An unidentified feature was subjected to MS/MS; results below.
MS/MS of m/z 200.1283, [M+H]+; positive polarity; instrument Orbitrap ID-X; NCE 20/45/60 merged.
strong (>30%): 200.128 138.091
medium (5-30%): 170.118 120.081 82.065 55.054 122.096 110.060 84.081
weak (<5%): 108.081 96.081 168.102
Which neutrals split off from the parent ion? CH2O (formaldehyde) to 170.118. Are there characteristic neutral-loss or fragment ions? 84.081 = tetrahydropyridinium (piperidine type). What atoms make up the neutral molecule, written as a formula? C10H17NO3. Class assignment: Quinuclidines / Quinuclidones. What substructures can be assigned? ketone; alcohol; methoxy; tertiary amine; piperidine. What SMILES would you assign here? COCC1(CO)C(=O)C2CCN1CC2.
